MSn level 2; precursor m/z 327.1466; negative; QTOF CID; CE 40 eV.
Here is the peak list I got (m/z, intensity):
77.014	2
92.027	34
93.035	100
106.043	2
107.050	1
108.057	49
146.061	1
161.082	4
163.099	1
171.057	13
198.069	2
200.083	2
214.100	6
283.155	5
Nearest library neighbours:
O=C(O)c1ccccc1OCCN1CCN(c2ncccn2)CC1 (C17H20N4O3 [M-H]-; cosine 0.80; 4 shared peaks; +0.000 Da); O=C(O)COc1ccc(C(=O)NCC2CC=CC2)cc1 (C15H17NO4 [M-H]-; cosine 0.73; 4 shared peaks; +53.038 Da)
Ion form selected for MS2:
[M-H]-
Which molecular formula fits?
C17H20N4O3
Count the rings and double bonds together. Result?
10
Which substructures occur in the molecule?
carboxylic acid; tertiary amine; benzene ring; piperazine; pyrimidine
Elucidated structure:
O=C(O)c1cccc(OCCN2CCN(c3ncccn3)CC2)c1
